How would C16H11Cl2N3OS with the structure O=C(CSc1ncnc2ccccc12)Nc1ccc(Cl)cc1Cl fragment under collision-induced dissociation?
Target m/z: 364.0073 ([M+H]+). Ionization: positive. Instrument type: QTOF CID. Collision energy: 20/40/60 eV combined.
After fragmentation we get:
117.0578: 11.0%, 118.0542: 15.0%, 144.0689: 100.0%, 147.0559: 10.4%, 163.0331: 41.3% <C8H7N2S+>, 175.0331: 16.4% <C9H7N2S+>, 177.0490: 55.7% <C9H9N2S+>, 364.0080: 71.3% <C16H12Cl2N3OS+>
